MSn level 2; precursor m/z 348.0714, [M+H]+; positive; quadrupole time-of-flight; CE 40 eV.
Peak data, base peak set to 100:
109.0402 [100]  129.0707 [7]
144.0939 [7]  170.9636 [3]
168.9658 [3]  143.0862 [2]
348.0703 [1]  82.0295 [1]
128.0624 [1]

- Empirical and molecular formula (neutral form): C16H18BrN3O
- Resolved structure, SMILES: c1cccc(C2CCN(C(=O)c3cnn(C)c3)CC2)c1Br
